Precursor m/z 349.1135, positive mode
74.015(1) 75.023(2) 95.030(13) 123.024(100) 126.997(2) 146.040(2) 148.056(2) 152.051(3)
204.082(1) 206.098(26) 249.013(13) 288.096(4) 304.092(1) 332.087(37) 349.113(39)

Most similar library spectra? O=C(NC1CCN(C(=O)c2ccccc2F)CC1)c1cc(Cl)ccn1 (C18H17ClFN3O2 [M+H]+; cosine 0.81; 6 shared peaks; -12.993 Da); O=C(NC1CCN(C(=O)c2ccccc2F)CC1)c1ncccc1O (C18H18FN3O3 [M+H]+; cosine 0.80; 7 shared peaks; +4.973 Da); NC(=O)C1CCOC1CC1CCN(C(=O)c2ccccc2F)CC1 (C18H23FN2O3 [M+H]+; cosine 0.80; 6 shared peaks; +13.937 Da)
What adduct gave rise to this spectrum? [M+H]+
If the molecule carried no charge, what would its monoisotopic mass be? 348.1056
Determine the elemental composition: C16H17FN4O2S
Substructure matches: amide; benzene ring; piperidine; thiazole; aryl fluoride
Report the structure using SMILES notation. C(=O)(c1ccccc1F)N1CCC(Nc2nc(C(N)=O)cs2)CC1
Instrument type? Bruker timsTOF Pro 2
CE: stepped 20/40/60 eV
CCS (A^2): 177.0
